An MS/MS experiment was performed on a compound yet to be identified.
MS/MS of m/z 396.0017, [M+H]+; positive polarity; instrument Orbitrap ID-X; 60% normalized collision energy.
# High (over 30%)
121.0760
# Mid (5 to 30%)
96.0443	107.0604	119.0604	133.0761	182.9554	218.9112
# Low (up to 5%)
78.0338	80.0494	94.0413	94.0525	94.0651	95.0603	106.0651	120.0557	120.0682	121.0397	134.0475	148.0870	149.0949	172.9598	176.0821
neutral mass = 394.9939
precursor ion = C15H15BrN3O3S+
fragments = 218.9112 C6H4BrO2S+; 133.0761 C8H9N2+; 121.0760 C7H9N2+; 121.0397 C6H5N2O+; 119.0604 C7H7N2+; 107.0604 C6H7N2+; 106.0651 C7H8N+; 94.0525 C5H6N2+
formula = C15H14BrN3O3S
rdbe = 10
groups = lactam; sulfonamide; benzene ring; pyridine; piperazine; aryl bromide
smiles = c1(S(=O)(=O)N2CCN(c3ccccn3)C(=O)C2)ccc(Br)cc1
